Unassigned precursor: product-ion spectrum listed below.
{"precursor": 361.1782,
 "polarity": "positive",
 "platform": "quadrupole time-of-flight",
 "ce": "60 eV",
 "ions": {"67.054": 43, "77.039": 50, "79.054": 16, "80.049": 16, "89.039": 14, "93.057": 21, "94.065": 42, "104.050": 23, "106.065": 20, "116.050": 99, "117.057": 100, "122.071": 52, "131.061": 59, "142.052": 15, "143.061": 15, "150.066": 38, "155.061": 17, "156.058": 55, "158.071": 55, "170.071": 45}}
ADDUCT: [M+H]+
FORMULA: C20H20N6O
SMILES: c12cc[nH]c1cccc2-c1noc(C2CCc3nnn(C4CCC4)c3C2)n1
